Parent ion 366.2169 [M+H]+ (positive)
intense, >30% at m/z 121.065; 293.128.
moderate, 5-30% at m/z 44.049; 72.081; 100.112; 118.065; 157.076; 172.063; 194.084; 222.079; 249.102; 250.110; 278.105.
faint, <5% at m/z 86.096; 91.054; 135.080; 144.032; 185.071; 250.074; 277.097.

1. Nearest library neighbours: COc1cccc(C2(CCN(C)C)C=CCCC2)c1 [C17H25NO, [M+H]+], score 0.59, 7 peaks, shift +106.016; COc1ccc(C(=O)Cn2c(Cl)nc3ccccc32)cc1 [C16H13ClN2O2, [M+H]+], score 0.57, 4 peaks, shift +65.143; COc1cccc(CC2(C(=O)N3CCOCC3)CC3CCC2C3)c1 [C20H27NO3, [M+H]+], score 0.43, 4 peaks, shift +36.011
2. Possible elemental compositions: C17H27F4N3O (+1.6 ppm), C22H27N3O2 (-1.9 ppm), C13H29FN7O2P (-2.2 ppm), C15H27N9S (-3.8 ppm), C16H32ClN3O4 (+4.1 ppm); 18 CHNOPSFCl formulas within 5 ppm
3. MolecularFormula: C22H27N3O2
4. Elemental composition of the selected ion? C22H28N3O2+
5. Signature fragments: 121.065 = methoxybenzyl
6. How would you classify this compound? Benzodiazines
7. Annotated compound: Caroverine
8. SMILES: CCN(CC)CCn1c(=O)c(Cc2ccc(OC)cc2)nc2ccccc21
9. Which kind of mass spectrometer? Orbitrap ID-X
10. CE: NCE 60
